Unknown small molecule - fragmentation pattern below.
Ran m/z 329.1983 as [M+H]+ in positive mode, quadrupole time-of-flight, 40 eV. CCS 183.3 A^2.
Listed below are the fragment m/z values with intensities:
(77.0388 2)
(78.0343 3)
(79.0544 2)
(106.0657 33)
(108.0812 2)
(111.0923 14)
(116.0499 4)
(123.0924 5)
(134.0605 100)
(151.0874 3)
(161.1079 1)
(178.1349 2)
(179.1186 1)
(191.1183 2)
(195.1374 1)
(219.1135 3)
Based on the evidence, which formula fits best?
C18H24N4O2
Structure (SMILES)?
CCc1cnccc1C(=O)NC1CCOC1c1c(C)nn(C)c1C
Compound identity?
3-ethyl-N-[(2R,3S)-2-(1,3,5-trimethyl-1H-pyrazol-4-yl)oxolan-3-yl]pyridine-4-carboxamide
